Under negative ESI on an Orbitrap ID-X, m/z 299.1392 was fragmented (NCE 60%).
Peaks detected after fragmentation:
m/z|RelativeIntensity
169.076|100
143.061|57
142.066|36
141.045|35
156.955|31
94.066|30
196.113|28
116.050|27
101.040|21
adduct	[M-H]-
formula	C17H20N2O3
smiles	COC1CCC(C(=O)O)(n2cc(-c3ccccc3)cn2)CC1
